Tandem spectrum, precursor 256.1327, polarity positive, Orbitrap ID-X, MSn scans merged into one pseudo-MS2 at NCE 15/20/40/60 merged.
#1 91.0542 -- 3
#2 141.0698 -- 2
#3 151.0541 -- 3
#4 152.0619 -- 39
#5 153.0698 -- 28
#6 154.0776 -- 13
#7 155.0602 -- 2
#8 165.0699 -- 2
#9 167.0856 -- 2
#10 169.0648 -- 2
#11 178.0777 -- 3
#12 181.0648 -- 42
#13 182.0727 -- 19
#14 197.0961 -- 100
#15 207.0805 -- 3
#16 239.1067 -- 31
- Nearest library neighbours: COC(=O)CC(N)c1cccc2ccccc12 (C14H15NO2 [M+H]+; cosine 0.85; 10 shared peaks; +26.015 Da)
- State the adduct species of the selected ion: [M+H]+
- What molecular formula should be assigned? C16H17NO2
- What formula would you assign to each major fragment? 239.1067 C16H15O2+; 197.0961 C14H13O+; 154.0776 C12H10+; 153.0698 C12H9+; 152.0619 C12H8+
- Characteristic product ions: 91.0542 = benzyl/tropylium
- Structure, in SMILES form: COC(=O)CC(N)c1ccc(-c2ccccc2)cc1
